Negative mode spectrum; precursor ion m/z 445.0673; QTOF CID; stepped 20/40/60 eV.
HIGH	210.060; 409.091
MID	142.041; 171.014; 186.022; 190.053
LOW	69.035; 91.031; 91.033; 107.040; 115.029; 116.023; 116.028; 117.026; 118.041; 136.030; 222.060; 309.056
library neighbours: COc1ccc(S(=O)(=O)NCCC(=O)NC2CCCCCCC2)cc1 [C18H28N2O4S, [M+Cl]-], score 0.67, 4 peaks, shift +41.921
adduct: [M+Cl]-
formula: C16H16F2N6O3S
fragments: 409.091 C16H15F2N6O3S-; 190.053 C8H5FN5-
neutral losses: ClH (hydrogen chloride) to 409.091
name: N-[3-(difluoromethyl)-[1,2,4]triazolo[4,3-b]pyridazin-6-yl]-1-(4-methoxybenzenesulfonyl)azetidin-3-amine
smiles: S(=O)(=O)(c1ccc(OC)cc1)N1CC(Nc2ccc3nnc(C(F)F)n3n2)C1
